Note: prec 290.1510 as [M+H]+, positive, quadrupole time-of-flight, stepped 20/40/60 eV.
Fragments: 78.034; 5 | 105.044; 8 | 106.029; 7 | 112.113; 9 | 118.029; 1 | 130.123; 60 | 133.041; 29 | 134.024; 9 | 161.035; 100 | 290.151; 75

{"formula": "C15H19N3O3", "smiles": "CC1CN(C(=O)c2cc(-c3ccoc3)n[nH]2)CC1(C)CO", "name": "{1-[3-(furan-3-yl)-1H-pyrazole-5-carbonyl]-3,4-dimethylpyrrolidin-3-yl}methanol"}
